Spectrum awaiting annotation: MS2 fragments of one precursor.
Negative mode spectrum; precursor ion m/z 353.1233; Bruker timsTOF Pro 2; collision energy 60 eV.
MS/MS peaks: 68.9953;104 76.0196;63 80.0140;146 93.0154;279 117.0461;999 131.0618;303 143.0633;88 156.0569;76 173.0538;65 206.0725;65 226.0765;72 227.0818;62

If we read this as [M-H]-, the neutral should be 353.1233 + 1.0073 = 354.1306 Da.
Mass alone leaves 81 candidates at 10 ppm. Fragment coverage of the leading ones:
C16H17F3N4O2 +0.6 ppm, 97%
C9H17F3N10S -1.3 ppm, 97%
C11H15FN10O3 -1.9 ppm, 96%
C11H18ClF3N8 +3.0 ppm, 97%
C14H22F3N2O3P -4.1 ppm, 100%
Equally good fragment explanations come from C16H17F3N4O2 and C14H22F3N2O3P. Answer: C16H17F3N4O2, with +0.6 ppm error and RDBE 9.
Identify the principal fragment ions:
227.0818 C13H11N2O2-, loss of C3H5F3N2
156.0569 C9H6N3-, loss of C7H10F3NO2
131.0618 C8H7N2-, loss of C8H9F3N2O2
117.0461 C7H5N2-, loss of C9H11F3N2O2
80.0140 C4H2NO-, loss of C12H14F3N3O
68.9953 CF3-, loss of C15H16N4O2
Cleavage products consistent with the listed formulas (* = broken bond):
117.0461 *c1ccc(C#N)c(C)n1
68.9953 *C(F)(F)F
The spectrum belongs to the C16H17F3N4O2 compound CC(=O)N1CC(NC(=O)c2ccc(C#N)c(C)n2)CCC1C(F)(F)F.
